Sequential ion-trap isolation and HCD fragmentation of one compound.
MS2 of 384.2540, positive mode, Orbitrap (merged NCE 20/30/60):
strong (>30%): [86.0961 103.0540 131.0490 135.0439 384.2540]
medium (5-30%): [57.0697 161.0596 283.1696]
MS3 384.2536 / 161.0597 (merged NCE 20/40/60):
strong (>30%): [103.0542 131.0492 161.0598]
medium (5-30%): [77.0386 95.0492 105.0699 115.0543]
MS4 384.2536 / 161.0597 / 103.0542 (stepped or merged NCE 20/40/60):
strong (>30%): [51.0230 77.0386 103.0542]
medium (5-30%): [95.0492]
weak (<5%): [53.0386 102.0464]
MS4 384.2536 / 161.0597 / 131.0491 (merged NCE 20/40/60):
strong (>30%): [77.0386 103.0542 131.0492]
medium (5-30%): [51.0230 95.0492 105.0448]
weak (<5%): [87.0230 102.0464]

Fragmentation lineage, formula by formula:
C24H34NO3+, minus C14H25NO gives C10H9O2+, minus C2H2O2 gives C8H7+
C24H34NO3+, minus C14H25NO gives C10H9O2+, minus CH2O gives C9H7O+
Q: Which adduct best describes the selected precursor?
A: [M+H]+
Q: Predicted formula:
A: C24H33NO3
Q: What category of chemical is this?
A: Benzodioxoles
Q: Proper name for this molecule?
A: guineensine
Q: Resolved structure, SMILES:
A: CC(C)CNC(=O)C=CC=CCCCCCCC=Cc1ccc2c(c1)OCO2
